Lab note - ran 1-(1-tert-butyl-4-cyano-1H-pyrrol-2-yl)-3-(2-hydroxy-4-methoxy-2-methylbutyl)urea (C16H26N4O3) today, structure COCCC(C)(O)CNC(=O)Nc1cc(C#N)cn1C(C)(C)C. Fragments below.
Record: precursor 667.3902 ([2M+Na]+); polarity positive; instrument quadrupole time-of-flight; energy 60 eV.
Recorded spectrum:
m/z 182.079[18%] <C7H13NNaO3+>, 186.102[7%], 289.129[2%] <C14H17N4O3+>, 345.190[100%] <C16H26N4NaO3+>
